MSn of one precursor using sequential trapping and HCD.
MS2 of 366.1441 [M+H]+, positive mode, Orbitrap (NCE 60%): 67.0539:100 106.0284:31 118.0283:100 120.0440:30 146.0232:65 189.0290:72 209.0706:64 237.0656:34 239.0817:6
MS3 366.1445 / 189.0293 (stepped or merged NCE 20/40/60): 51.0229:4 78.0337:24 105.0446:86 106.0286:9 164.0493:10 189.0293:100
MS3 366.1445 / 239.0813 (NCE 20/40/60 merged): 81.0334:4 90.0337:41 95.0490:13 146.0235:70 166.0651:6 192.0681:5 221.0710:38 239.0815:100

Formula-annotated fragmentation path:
C20H20N3O4+, minus C11H15NO gives C9H5N2O3+
C20H20N3O4+, minus C6H9NO2 gives C14H11N2O2+
Which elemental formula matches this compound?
C20H19N3O4
Output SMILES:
O=C(NC(CO)C1CC1)c1ccc2c(=O)n(-c3ccccc3)c(=O)[nH]c2c1
